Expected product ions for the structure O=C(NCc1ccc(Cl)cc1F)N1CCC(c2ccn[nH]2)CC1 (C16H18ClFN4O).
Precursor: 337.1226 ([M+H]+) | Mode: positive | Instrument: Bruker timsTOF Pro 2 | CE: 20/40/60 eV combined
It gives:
81.045 (14, C4H5N2+), 95.063 (6), 107.061 (6), 135.092 (43, C8H11N2+), 143.006 (5, C7H5ClF+), 152.119 (5, C8H14N3+), 178.098 (100, C9H12N3O+), 337.123 (4, C16H19ClFN4O+)
